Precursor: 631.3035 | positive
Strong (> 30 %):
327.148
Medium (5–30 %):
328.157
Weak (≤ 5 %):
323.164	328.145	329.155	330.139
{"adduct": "[2M+Na]+", "neutral_mass": "304.1569", "formula": "C12H24N4O3S", "instrument": "Bruker timsTOF Pro 2", "collision_energy": "20 eV", "ccs": "245.9"}
